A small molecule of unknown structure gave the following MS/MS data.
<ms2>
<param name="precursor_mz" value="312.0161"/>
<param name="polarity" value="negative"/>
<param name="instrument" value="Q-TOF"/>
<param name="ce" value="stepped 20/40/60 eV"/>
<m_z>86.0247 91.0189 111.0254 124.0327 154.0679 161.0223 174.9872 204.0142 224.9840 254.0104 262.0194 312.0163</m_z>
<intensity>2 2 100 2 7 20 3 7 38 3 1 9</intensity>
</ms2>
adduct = [M-H]-
formula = C10H10F3NO5S
smiles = Fc1ccc(OC(F)F)c(S(=O)(=O)N(C)CC(=O)O)c1
